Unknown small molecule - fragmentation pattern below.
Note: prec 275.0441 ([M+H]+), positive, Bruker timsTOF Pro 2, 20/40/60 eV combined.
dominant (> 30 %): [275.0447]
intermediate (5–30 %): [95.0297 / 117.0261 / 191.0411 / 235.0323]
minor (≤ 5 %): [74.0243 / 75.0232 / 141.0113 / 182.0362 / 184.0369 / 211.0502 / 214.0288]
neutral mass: 274.0365
precursor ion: C11H7F4N2O2+
fragments: 191.0411 C10H5F2N2+; 117.0261 C4H3F2N2+; 95.0297 C6H4F+
formula: C11H6F4N2O2
rdbe: 8
groups: carboxylic acid, benzene ring, pyrazole, trifluoromethyl, aryl fluoride
smiles: O=C(O)c1cnn(-c2cccc(F)c2)c1C(F)(F)F
name: 1-(3-fluorophenyl)-5-(trifluoromethyl)-1H-pyrazole-4-carboxylic acid
